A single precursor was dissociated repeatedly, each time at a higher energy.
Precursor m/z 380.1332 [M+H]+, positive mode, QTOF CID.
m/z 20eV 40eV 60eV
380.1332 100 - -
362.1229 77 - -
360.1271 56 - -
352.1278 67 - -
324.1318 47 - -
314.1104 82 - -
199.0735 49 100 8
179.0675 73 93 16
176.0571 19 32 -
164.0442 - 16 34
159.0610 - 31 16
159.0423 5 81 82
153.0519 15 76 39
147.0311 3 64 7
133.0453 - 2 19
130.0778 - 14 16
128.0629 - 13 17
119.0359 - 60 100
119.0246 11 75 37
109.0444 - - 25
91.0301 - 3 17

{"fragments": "362.1229 C17H15F3N5O+, 360.1271 C17H16F2N5O2+, 199.0735 C11H10F3+, 176.0571 C7H6N5O+, 159.0423 C8H6F3+, 109.0444 C7H6F+", "formula": "C17H16F3N5O2", "smiles": "O=C(NCC(CO)Cc1ccc(C(F)(F)F)cc1)c1ccc2[nH]nnc2n1"}
